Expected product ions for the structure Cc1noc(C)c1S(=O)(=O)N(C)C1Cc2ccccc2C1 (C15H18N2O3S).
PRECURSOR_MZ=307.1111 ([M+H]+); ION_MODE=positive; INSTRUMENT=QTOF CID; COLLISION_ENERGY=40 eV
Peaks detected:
(91.0549, 14) "C7H7+"|(112.0397, 3)|(115.0555, 31) "C9H7+"|(117.0706, 100) "C9H9+"|(144.0815, 2) "C10H10N+"|(146.0971, 6) "C10H12N+"|(160.0075, 16) "C5H6NO3S+"|(191.0487, 18) "C6H11N2O3S+"
